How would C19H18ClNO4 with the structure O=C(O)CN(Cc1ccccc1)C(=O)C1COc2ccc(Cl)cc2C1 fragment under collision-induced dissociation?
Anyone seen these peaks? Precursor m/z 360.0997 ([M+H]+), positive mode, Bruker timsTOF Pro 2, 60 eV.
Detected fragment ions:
faint, 0-5% at m/z 77.039 [C6H5+]	115.055 [C9H7+]	167.027 [C9H8ClO+].
moderate, 5-30% at m/z 103.055 [C8H7+].
intense, 30-100% at m/z 91.055 [C7H7+]	131.050 [C9H7O+]	132.058.
CCS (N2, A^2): 184.0
